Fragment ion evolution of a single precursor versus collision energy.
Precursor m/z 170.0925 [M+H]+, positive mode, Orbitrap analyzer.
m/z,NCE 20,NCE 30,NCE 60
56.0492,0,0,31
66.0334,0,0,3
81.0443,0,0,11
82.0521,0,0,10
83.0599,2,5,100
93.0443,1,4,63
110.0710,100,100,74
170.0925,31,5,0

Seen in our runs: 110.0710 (C5H8N3+) tops the low-energy scan, 83.0599 (C4H7N2+) tops the high-energy scan.
1. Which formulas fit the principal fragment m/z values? 110.0710 C5H8N3+; 93.0443 C5H5N2+; 83.0599 C4H7N2+; 82.0521 C4H6N2+; 81.0443 C4H5N2+; 56.0492 C3H6N+
2. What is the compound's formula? C7H11N3O2
3. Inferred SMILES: COC(=O)C(N)Cc1cnc[nH]1
4. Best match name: Histidine methyl ester
